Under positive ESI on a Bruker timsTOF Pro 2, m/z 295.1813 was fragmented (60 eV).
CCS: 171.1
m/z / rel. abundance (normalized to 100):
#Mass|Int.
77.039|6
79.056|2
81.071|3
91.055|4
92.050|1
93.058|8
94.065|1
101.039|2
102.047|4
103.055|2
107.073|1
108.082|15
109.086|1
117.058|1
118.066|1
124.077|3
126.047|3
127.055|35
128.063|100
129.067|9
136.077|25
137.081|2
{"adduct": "[M+H]+", "precursor_ion": "C19H23N2O+", "fragments": "136.077 C8H10NO+, 128.063 C10H8+, 127.055 C10H7+", "diagnostic_ions": "91.055 = benzyl/tropylium; 77.039 = phenyl", "formula": "C19H22N2O", "rdbe": "10", "groups": "methoxy, secondary amine, benzene ring, pyridine, alkyne", "smiles": "C#CCC(NCc1ncc(C)c(OC)c1C)c1ccccc1"}
